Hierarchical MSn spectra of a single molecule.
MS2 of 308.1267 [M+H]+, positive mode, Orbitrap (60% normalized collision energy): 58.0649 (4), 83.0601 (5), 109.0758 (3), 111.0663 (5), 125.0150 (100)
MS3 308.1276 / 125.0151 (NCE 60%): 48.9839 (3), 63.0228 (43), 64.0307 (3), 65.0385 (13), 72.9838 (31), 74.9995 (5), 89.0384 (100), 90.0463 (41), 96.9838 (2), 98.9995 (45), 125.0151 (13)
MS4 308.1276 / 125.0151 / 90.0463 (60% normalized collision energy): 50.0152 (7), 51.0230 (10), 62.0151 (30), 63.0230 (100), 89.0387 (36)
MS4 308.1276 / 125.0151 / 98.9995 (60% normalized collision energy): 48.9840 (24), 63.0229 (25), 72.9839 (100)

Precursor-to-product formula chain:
C14H19ClN5O+, minus C7H13N5O gives C7H6Cl+, minus Cl gives C7H6+
C14H19ClN5O+, minus C7H13N5O gives C7H6Cl+, minus C2H2 gives C5H4Cl+
Empirical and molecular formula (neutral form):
C14H18ClN5O
Resolved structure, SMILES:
C(C)(C)(NC(=O)C(C)Cc1ccccc1Cl)c1nn[nH]n1
